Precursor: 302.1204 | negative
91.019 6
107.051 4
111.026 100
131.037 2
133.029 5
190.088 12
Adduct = [M-H]-
Formula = C17H18FNO3
Precursor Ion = C17H17FNO3-
Fragments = 190.088 C11H12NO2-; 111.026 C6H4FO-; 91.019 C6H3O-
Smiles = CC(CNC(=O)Cc1ccccc1O)Oc1ccccc1F
Instrument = Bruker timsTOF Pro 2
Collision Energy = 20/40/60 eV combined
Ccs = 172.0
